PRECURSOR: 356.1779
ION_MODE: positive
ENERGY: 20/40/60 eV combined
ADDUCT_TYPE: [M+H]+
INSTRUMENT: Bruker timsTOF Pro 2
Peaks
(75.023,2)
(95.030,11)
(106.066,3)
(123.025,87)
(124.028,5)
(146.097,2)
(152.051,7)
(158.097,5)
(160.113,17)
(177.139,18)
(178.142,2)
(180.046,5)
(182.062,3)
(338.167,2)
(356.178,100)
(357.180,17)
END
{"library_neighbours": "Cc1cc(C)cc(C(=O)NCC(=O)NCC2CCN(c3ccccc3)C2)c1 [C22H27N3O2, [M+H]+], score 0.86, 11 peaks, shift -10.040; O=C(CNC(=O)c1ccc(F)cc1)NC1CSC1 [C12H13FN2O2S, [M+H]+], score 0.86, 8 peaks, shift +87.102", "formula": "C20H22FN3O2", "fragments": "182.062 C9H9FNO2+; 180.046 C9H7FNO2+; 152.051 C8H7FNO+; 123.025 C7H4FO+; 95.030 C6H4F+", "rdbe": "11", "smiles": "O=C(CNC(=O)c1ccccc1F)NCC1CCN(c2ccccc2)C1"}
